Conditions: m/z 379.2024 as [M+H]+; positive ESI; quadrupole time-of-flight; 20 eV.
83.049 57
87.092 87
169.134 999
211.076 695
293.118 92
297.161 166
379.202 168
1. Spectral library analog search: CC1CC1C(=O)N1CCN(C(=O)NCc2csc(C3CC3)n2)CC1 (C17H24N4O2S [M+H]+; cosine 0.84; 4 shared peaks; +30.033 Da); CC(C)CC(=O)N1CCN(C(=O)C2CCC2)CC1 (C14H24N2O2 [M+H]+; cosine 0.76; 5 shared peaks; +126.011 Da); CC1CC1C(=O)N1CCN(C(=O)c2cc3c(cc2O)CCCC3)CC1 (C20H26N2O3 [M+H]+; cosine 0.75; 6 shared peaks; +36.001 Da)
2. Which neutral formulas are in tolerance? C17H31ClF4O2 (+0.7 ppm), C23H26N2O3 (+2.1 ppm), C13H24F6N6 (-4.1 ppm), C21H23FN6 (-4.5 ppm), C15H27FN4O6 (+9.7 ppm); 62 CHNOPSFCl formulas within 10 ppm
3. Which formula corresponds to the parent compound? C23H26N2O3
4. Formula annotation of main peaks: 297.161 C18H21N2O2+; 211.076 C14H11O2+; 169.134 C9H17N2O+
5. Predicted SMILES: CC1CC1C(=O)N1CCN(C(=O)c2cc(Cc3ccccc3)ccc2O)CC1
